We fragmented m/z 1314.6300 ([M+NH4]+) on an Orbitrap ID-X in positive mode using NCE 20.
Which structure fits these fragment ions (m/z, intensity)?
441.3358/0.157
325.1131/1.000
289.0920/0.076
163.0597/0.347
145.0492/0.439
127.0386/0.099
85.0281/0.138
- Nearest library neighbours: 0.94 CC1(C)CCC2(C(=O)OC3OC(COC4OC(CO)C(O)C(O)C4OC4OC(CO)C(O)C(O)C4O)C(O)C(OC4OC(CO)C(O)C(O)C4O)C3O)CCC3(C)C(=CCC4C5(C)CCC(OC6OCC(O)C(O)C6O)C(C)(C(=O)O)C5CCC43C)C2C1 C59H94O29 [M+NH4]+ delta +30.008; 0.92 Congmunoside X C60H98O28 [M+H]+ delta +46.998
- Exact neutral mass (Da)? 1296.5986
- Formula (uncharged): C60H96O30
- Total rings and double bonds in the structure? 13
- Which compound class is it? Terpene glycosides
- Predicted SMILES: CC1(C)CCC2(C(=O)OC3OC(COC4OC(CO)C(O)C(O)C4OC4OC(CO)C(O)C(O)C4O)C(O)C(OC4OC(CO)C(O)C(O)C4O)C3O)CCC3(C)C(=CCC4C5(C)CCC(O)C(C)(C(=O)OC6OC(CO)C(O)C(O)C6O)C5CCC43C)C2C1
- Family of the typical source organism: Caryophyllaceae
